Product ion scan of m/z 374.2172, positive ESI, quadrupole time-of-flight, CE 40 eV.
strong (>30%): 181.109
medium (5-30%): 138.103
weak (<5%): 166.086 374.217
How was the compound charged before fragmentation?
[M+H]+
What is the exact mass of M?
373.2089
Candidate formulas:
C17H26F3N5O (+2.6 ppm), C20H25F2N5 (+5.7 ppm), C17H31F4NOS (+9.8 ppm); 42 CHNOPSFCl formulas within 10 ppm
Empirical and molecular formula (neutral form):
C17H26F3N5O
Parent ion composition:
C17H27F3N5O+
What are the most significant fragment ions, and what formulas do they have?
181.109 C8H13N4O+; 166.086 C7H11F3N+
Ring/double-bond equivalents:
6
Any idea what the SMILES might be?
FC(F)(F)C1CCN(C(=O)NCc2cnc(N(C)C)n2C)CC12CCC2
